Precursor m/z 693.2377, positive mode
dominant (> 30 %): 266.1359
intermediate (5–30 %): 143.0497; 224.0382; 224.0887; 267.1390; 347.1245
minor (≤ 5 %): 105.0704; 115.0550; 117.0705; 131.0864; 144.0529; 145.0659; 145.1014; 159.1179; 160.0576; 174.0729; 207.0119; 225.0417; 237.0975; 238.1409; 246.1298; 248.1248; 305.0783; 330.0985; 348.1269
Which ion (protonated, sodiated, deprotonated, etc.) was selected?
[2M+H]+
Calculate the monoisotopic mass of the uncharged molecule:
346.1163
Composition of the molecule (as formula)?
C15H20F2N2O3S
SMILES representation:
CCCN(CC(F)F)C(=O)c1cc2c(c(S(N)(=O)=O)c1)CCC2
Instrument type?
Bruker timsTOF Pro 2
CE:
60 eV
CCS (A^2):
241.7
